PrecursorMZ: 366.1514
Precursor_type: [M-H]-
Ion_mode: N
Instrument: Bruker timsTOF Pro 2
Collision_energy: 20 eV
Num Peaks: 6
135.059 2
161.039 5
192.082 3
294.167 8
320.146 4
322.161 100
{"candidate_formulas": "C22H22FNO3 (+0.8 ppm), C10H22F5N7S (+2.5 ppm), C16H23FN5O2P (+3.6 ppm), C12H26ClN7O2S (+8.0 ppm), C9H22ClF4N9 (-9.8 ppm); 67 CHNOPSFCl formulas within 10 ppm", "formula": "C22H22FNO3", "fragments": "322.161 C21H21FNO-; 320.146 C21H19FNO-; 294.167 C20H21FN-", "neutral_losses": "CO2 (carbon dioxide) to 322.161; CH2O2 (formic acid (or H2O + CO)) to 320.146", "groups": "carboxylic acid, amide, benzene ring, piperidine, aryl fluoride", "smiles": "O=C(C1CC1c1ccc(F)cc1)N1CCC(C(=O)O)(c2ccccc2)CC1"}
